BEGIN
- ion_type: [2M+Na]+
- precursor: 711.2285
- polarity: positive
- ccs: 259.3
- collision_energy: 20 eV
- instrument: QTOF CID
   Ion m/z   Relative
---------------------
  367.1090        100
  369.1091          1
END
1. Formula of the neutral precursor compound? C18H20N2O3S
